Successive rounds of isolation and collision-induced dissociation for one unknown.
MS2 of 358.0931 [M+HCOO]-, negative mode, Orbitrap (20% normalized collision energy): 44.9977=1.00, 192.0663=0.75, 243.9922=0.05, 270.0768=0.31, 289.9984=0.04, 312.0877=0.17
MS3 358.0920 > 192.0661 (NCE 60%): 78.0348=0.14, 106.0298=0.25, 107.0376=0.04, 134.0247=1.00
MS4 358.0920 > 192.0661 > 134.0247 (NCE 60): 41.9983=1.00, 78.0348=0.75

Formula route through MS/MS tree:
C18H16NO7- -(C8H6O4)-> C10H10NO3- -(C3H6O)-> C7H4NO2-
Formula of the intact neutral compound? C17H15NO5
Identify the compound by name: Parcetasal
SMILES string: CC(=O)Nc1ccc(OC2(C)OC(=O)c3ccccc3O2)cc1
